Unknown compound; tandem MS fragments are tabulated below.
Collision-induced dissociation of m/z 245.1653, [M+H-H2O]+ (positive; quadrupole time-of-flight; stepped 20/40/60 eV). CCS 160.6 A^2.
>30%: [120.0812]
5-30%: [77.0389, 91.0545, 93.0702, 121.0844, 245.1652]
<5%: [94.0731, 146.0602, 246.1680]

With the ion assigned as [M+H-H2O]+, the free molecule has mass 245.1653 + 17.0033 = 262.1686.
My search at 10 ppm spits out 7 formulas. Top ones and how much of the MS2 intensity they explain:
C15H22N2O2 +1.8 ppm, 91%
C12H23FN2O3 -2.6 ppm, 15%
C13H27O3P -4.6 ppm, 15%
C14H27ClO2 -5.2 ppm, 0%
C8H19FN8O +7.6 ppm, 91%
Coverage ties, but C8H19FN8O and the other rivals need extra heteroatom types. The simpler C15H22N2O2 is right (+1.8 ppm; RDBE 6).
Peak-by-peak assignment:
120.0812 C8H10N+, loss of C7H11NO
93.0702 C7H9+, loss of C8H12N2O
91.0545 C7H7+, loss of C8H14N2O; benzyl/tropylium
77.0389 C6H5+, loss of C9H16N2O; phenyl
Annotation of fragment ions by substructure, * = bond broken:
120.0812 *Cc1ccccc1CN*
77.0389 *c1ccccc1*
Assigned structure O=C(NCc1ccccc1CO)NCC1CCCC1; molecular formula C15H22N2O2.
